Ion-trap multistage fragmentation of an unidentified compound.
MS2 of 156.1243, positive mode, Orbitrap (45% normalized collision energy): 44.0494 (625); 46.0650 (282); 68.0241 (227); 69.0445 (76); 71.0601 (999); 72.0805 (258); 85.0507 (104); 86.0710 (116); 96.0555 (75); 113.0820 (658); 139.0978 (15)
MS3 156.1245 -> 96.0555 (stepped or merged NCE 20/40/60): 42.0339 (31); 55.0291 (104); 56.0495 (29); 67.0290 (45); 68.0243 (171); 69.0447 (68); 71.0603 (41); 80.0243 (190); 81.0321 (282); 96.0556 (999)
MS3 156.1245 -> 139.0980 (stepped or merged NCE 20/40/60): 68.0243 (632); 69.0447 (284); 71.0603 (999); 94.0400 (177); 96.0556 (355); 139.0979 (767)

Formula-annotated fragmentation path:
C6H14N5+ -(C2H8N2)-> C4H6N3+
C6H14N5+ -(H3N)-> C6H11N4+
Which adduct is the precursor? [M+H]+
Formula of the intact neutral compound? C6H13N5
Classification: Organoheterocyclic compounds > Triazines > Aminotriazines
SMILES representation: CC1N=C(N)NC(N(C)C)=N1
Compound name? (2R)-4-N,4-N,2-trimethyl-1,2-dihydro-1,3,5-triazine-4,6-diamine
